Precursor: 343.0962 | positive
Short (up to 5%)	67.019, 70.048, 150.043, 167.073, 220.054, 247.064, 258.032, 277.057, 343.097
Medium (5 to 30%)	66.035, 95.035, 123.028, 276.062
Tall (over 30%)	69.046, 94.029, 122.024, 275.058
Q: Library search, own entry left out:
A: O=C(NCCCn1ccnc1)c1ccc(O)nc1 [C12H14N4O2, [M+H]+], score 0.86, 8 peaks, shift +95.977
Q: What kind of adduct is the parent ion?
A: [M+H]+
Q: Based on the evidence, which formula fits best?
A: C17H15ClN4O2
Q: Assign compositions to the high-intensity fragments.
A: 275.058 C14H12ClN2O2+; 122.024 C6H4NO2+; 69.046 C3H5N2+
Q: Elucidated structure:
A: O=C(NCC(c1ccc(Cl)cc1)n1ccnc1)c1cc[nH]c(=O)c1
Q: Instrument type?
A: Bruker timsTOF Pro 2
Q: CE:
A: 20/40/60 eV combined
Q: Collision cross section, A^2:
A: 187.4
